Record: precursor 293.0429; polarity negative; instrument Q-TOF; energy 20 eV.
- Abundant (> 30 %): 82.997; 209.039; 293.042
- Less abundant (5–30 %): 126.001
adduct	[M-H]-
candidate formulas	C13H14N2O2S2 (+1.7 ppm), C12H16ClFO3S (+3.1 ppm), C9H15Cl2F3N2O (-4.0 ppm); 68 CHNOPSFCl formulas within 10 ppm
formula	C13H14N2O2S2
fragments	209.039 C9H9N2O2S-, 126.001 C5H4NOS-, 82.997 C4H3S-
groups	amide; thiophene
smiles	CC(CNC(=O)c1cccs1)NC(=O)c1cccs1
